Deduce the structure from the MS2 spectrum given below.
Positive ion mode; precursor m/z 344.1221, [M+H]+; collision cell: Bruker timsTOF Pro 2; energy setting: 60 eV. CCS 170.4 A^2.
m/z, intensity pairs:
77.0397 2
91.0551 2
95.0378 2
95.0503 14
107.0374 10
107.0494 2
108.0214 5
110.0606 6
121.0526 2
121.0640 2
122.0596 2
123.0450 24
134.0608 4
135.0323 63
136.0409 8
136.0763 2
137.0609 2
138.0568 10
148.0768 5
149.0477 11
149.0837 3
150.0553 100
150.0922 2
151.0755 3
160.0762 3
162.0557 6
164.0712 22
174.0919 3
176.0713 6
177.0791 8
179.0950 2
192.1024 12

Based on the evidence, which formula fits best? C15H16F3N3O3
Predicted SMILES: FC(F)(F)Cc1noc(CN2CC(C)Oc3ccc(OC)cc32)n1
